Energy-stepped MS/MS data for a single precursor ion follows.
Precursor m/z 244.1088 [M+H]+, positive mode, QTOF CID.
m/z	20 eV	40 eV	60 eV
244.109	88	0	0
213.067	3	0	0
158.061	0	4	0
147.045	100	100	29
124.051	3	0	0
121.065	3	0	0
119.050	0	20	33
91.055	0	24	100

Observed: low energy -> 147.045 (C9H7O2+) base peak; high energy -> 91.055 (C7H7+) base peak.
Q: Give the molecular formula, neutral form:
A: C13H13N3O2
Q: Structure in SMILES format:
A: c1nn(C)cc1NC(=O)c1ccc2c(c1)CCO2
Q: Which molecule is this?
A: N-(1-methyl-1H-pyrazol-4-yl)-2,3-dihydro-1-benzofuran-5-carboxamide
